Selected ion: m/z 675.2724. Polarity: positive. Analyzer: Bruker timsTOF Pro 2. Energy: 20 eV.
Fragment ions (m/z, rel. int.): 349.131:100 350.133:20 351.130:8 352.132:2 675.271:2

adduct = [2M+Na]+
neutral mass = 326.1413
formula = C14H22N4O3S
